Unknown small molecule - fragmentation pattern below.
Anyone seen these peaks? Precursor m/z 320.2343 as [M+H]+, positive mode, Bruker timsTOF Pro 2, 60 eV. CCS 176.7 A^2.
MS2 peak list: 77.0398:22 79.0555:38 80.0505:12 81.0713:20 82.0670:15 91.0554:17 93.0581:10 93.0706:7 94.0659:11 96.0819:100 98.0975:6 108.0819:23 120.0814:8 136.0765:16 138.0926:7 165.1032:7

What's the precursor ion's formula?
C18H30N3O2+
Interpreted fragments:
108.0819 C7H10N+; 96.0819 C6H10N+; 79.0555 C6H7+
Candidate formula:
C18H29N3O2
Anyone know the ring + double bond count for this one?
6
Substructure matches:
tertiary amine, piperidine, morpholine
Suggested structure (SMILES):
C1CCc2onc(CN3CCC(N4CCOCC4C)CC3)c2C1
Compound:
3-{[4-(3-methylmorpholin-4-yl)piperidin-1-yl]methyl}-4,5,6,7-tetrahydro-1,2-benzoxazole
